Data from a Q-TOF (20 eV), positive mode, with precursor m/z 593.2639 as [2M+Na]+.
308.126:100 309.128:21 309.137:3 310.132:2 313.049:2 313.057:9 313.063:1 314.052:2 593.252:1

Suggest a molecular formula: C17H19NO3
Precursor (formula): C34H38N2NaO6+
rdbe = 9
